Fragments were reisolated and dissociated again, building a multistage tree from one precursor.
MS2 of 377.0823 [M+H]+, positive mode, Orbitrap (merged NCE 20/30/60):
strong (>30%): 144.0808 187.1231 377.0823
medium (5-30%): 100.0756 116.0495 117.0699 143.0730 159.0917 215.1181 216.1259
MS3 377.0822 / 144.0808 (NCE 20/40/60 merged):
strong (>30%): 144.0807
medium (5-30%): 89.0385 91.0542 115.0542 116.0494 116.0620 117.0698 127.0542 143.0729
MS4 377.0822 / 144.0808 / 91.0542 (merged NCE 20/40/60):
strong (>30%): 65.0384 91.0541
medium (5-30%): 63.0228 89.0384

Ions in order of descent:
C19H19Cl2N2O2+, minus C9H9Cl2NO2 gives C10H10N+, minus C3H3N gives C7H7+
1. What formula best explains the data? C19H18Cl2N2O2
2. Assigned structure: Clc1ccc(OC(C)C(=O)NN=C2CCCc3ccccc32)c(Cl)c1
